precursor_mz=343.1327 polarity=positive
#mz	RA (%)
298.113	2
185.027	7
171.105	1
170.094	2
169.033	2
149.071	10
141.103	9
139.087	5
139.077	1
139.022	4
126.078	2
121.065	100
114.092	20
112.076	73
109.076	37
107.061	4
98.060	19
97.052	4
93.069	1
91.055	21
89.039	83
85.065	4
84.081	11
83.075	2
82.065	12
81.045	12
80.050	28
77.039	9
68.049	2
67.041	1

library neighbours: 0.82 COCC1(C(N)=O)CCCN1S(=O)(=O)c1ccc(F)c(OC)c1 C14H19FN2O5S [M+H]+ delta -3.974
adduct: [M+H]+
neutral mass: 342.1249
formula: C15H22N2O5S
precursor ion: C15H23N2O5S+
rdbe: 6
groups: amide, methoxy, sulfonamide, benzene ring, pyrrolidine
smiles: c1c(COC)cccc1S(=O)(=O)N1CCCC1(COC)C(N)=O
instrument: Bruker timsTOF Pro 2
collision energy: 40 eV
ccs: 174.9
